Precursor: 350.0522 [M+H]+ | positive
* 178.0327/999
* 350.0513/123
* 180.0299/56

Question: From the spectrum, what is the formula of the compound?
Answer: C16H15NO4S2
Question: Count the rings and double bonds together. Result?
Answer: 10
Question: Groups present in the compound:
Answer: sulfone, benzene ring, thiophene
Question: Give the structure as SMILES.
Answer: Cc1oc(-c2cccs2)nc1COc1cccc(S(C)(=O)=O)c1
Question: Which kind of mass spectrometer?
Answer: Bruker timsTOF Pro 2
Question: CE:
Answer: 20 eV
Question: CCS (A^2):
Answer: 172.6
